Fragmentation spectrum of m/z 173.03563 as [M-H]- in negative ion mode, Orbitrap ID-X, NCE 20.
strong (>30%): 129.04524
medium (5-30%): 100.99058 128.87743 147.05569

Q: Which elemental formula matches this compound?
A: C9H6N2O2
